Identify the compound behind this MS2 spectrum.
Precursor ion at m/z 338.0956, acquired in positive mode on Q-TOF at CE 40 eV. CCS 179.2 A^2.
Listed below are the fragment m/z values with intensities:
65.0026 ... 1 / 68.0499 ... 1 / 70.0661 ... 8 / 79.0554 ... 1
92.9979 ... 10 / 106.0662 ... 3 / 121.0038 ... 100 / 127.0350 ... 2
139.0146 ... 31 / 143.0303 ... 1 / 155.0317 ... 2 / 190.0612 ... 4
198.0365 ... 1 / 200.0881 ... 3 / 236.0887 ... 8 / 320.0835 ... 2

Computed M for [M+H]+: 338.0956 - 1.0073 = 337.0883
Accurate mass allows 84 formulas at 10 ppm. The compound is C15H13F2N3O4 (+2.7 ppm, 10 rings plus double bonds).
Interpreting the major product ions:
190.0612 C9H8N3O2+, loss of C6H6F2O2
121.0038 C5HN2O2+, loss of C10H13F2NO2
70.0661 C4H8N+, loss of C11H6F2N2O4; pyrrolinium (proline/pyrrolidine immonium)
This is 3-[3-(3,5-difluorophenoxy)pyrrolidine-1-carbonyl]-1H-pyrazole-5-carboxylic acid (C15H13F2N3O4): O=C(O)c1cc(C(=O)N2CCC(Oc3cc(F)cc(F)c3)C2)n[nH]1
